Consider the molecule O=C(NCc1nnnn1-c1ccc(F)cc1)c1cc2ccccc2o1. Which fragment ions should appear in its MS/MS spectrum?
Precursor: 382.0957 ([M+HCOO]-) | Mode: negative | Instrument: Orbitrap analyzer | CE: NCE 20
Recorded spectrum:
-----
336.090 = 999 = C17H11FN5O2-
293.073 = 549
190.042 = 20
135.036 = 231
42.010 = 44
-----
